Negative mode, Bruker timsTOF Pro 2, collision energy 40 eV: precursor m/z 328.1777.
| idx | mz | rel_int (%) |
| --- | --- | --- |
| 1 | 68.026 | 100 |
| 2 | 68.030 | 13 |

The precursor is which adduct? [M-H]-. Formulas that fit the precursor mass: C17H23N5O2 (-0.6 ppm), C14H29F2NO3S (+4.1 ppm), C10H28N5O5P (+6.6 ppm); 25 CHNOPSFCl formulas within 10 ppm. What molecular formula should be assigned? C17H23N5O2. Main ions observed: 68.026 C2H2N3-. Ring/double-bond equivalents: 9. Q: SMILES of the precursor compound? CCC(C)NC(=O)c1cccc(CNC(=O)CCn2cncn2)c1. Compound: N-(butan-2-yl)-3-{[3-(1H-1,2,4-triazol-1-yl)propanamido]methyl}benzamide.
